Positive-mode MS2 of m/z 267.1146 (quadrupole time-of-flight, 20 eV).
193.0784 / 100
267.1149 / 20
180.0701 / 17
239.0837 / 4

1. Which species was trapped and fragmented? [M+H]+
2. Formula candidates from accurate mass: C10H16F2N2O4 (-1.8 ppm), C13H15FN2O3 (+2.5 ppm), C9H14N8S (+4.2 ppm), C12H20ClFO3 (-4.4 ppm), C13H18ClF3 (+9.1 ppm); 21 CHNOPSFCl formulas within 10 ppm
3. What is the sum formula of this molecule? C13H15FN2O3
4. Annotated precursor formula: C13H16FN2O3+
5. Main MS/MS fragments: 239.0837 C11H12FN2O3+, 193.0784 C10H10FN2O+, 180.0701 C9H9FN2O+
6. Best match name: ethyl 2-[(7-fluoro-2-oxo-1,2,3,4-tetrahydroquinolin-6-yl)amino]acetate
7. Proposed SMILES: CCOC(=O)CNc1cc2c(cc1F)NC(=O)CC2
